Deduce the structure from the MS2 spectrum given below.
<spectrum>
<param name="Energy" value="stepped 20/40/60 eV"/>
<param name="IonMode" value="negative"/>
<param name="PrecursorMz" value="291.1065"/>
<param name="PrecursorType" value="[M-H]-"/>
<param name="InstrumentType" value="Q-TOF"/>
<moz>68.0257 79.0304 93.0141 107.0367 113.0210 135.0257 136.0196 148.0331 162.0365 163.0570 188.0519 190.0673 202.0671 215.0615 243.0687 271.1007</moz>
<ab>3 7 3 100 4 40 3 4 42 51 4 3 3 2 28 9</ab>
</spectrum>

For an [M-H]- ion, the uncharged species has mass 291.1065 + 1.0073 = 292.1138 Da.
There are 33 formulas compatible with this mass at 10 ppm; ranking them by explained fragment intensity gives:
C14H14F2N4O +0.7 ppm, 100%
C17H13FN4 +4.6 ppm, 86%
C10H21N4O2PS +5.1 ppm, 86%
C17H13FN4 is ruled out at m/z 113.0210, a fragment that C14H14F2N4O explains as C6H3F2-.
We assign C14H14F2N4O, which fits the MS/MS peaks best (+0.7 ppm; RDBE = 9).
Proposed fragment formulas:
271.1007 C14H12FN4O-, loss of hydrogen fluoride (FH)
243.0687 C12H8FN4O-, loss of C2H5F
202.0671 C12H9FNO-, loss of C2H4FN3
188.0519 C11H7FNO-, loss of C3H6FN3
162.0365 C9H5FNO-, loss of C5H8FN3
113.0210 C6H3F2-, loss of C8H10N4O
107.0367 C4H3N4-, loss of C10H10F2O
93.0141 C6H2F-, loss of C8H11FN4O
68.0257 C2H2N3-, loss of C12H11F2NO
Structure: O=C(Cn1ccnn1)NC1(c2ccc(F)cc2F)CCC1 (C14H14F2N4O).
